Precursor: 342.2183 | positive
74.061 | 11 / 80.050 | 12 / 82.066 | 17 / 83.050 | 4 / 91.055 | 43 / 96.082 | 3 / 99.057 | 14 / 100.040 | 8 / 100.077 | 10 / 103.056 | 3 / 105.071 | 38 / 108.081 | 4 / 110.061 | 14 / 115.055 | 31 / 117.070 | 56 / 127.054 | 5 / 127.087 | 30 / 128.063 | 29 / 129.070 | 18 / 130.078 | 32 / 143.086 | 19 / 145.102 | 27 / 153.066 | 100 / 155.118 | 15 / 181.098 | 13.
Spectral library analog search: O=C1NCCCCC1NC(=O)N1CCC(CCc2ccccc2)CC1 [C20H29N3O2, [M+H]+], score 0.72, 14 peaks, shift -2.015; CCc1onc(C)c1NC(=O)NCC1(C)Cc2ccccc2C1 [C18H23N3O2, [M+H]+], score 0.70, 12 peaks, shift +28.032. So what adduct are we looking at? [M+H]+. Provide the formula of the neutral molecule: C20H27N3O2. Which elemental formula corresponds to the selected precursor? C20H28N3O2+. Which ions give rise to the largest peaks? 153.066 C7H9N2O2+, 117.070 C9H9+, 91.055 C7H7+. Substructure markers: 91.055 = benzyl/tropylium. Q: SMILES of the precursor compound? CC1(CNC(=O)N2CC(NC(=O)C3CCC3)C2)Cc2ccccc2C1. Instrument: Bruker timsTOF Pro 2. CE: 60 eV. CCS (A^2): 185.3.
